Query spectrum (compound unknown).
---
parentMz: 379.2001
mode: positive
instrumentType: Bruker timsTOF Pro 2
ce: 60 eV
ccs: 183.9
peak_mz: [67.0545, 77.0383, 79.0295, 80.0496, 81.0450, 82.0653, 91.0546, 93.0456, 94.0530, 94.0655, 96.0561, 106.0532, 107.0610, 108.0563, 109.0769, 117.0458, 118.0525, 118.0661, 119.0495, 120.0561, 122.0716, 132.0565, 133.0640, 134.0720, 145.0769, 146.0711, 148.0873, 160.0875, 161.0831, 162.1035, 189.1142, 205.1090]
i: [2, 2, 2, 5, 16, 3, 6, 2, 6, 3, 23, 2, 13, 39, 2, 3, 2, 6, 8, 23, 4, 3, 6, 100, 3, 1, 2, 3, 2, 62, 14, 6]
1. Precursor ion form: [M+H]+
2. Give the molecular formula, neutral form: C19H22N8O
3. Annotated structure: c1cc(-c2nnn(CC(=O)NC3CCCN(c4cccnn4)C3)n2)ccc1C
